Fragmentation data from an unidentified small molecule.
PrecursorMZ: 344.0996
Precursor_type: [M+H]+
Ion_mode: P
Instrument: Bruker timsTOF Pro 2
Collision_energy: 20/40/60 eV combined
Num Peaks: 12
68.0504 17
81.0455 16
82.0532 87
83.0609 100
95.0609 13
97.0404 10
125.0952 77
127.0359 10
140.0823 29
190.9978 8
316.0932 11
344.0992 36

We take [M+H]+, so the intact neutral weighs 344.0996 - 1.0073 = 343.0923 Da.
Accurate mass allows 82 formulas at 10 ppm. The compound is C13H15F2N5O2S (+2.5 ppm, 8 rings plus double bonds).
Taking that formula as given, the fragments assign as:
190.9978 C7H5F2O2S+, loss of C6H11N5
127.0359 C7H5F2+, loss of C6H11N5O2S
83.0609 C4H7N2+, loss of C9H9F2N3O2S
82.0532 C4H6N2+, loss of C9H10F2N3O2S
68.0504 C4H6N+, loss of C9H10F2N4O2S
Suggested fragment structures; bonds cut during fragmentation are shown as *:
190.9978 *S(=O)(=O)c1cc(F)c(C)cc1F
127.0359 *c1cc(F)c(C)cc1F
83.0609 *NC1CNCC1*
82.0532 *NC1CNCC1*
Assigned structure c1cnnn1C1CNCC1NS(=O)(=O)c1cc(F)c(C)cc1F; molecular formula C13H15F2N5O2S.
WARNING: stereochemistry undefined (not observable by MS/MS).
